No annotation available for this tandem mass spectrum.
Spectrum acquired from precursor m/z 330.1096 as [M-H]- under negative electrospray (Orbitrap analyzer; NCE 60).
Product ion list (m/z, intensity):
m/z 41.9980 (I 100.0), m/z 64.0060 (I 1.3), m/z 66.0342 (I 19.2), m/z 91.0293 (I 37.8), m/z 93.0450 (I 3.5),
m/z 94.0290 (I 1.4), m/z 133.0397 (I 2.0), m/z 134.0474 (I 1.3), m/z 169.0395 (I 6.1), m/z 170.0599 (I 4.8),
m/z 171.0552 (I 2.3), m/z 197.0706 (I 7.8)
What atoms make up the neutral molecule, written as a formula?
C16H17N3O5
Report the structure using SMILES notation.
O=C(Nc1ccn(C2CC(O)C(CO)O2)c(=O)n1)c1ccccc1
Structure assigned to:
N4-Benzoyl-2'-deoxycytidine
